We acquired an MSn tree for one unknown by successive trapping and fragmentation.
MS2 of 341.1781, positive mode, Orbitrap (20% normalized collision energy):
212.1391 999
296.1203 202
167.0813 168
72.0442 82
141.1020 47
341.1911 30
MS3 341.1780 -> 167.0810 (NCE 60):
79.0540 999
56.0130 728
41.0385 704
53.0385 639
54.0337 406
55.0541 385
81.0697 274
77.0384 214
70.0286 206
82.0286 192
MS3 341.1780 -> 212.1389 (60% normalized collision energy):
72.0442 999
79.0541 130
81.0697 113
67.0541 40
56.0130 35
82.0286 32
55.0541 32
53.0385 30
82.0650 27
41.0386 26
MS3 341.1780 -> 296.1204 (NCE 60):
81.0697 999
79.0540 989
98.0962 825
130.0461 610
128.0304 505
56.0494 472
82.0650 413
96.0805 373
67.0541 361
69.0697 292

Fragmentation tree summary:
C16H23F2N4O2+ -(C8H12F2N2)-> C8H11N2O2+
C16H23F2N4O2+ -(C6H5F2N)-> C10H18N3O2+
C16H23F2N4O2+ -(C2H7N)-> C14H16F2N3O2+
Adduct: [M+H]+
Formula: C16H22F2N4O2
Smiles: CN(C)C(=O)N1CCC(CNC(=O)Nc2c(F)cccc2F)CC1
